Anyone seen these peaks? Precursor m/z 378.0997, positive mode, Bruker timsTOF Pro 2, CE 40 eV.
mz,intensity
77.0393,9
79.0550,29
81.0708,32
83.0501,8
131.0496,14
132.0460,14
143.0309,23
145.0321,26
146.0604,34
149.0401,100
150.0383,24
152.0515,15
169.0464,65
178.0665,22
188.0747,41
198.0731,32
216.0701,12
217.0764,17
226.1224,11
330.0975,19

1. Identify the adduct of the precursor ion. [M+H]+
2. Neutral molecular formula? C16H18F3NO4S
3. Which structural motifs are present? amide, benzene ring, trifluoromethyl
4. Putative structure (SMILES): CC(Oc1ccccc1C(F)(F)F)C(=O)N1CC(C2CS(=O)(=O)C2)C1
5. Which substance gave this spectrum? 3-(1-{2-[2-(trifluoromethyl)phenoxy]propanoyl}azetidin-3-yl)-1lambda6-thietane-1,1-dione
